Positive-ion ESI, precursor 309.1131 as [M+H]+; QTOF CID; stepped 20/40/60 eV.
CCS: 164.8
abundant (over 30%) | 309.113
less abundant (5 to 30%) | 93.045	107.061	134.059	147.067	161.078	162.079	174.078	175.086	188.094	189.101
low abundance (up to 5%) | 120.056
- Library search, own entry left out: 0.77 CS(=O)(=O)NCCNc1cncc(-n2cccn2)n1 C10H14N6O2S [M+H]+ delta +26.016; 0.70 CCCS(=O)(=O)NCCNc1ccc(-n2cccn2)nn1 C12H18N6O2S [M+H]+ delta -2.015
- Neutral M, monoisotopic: 308.1055
- Formula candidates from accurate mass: C12H16N6O2S (+0.9 ppm), C9H20ClF3N4S (+2.9 ppm), C11H20F4O3S (-3.6 ppm); 50 CHNOPSFCl formulas within 10 ppm
- Formula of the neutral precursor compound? C12H16N6O2S
- Report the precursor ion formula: C12H17N6O2S+
- Write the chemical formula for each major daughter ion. 188.094 C9H10N5+; 174.078 C8H8N5+; 147.067 C7H7N4+; 120.056 C6H6N3+
- SMILES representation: CS(=O)(=O)N1CCN(c2cncc(-n3cccn3)n2)CC1
- Name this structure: 2-(4-methanesulfonylpiperazin-1-yl)-6-(1H-pyrazol-1-yl)pyrazine
